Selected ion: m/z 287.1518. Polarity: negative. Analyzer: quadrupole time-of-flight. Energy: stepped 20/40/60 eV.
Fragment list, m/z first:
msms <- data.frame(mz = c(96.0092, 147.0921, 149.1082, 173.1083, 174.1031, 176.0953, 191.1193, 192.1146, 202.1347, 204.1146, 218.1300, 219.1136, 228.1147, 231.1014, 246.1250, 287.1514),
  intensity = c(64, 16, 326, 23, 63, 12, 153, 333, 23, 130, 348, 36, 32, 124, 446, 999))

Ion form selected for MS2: [M-H]-. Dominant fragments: 246.1250 C13H16N3O2-; 231.1014 C12H13N3O2-; 204.1146 C11H14N3O-; 192.1146 C10H14N3O-; 191.1193 C11H15N2O-; 174.1031 C10H12N3-; 149.1082 C9H13N2-. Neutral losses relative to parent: C2H3N (acetonitrile) to 246.1250. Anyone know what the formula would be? C15H20N4O2. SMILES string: Cc1cc(CNC(=O)c2cc(C3CCCCC3)n[nH]2)on1.
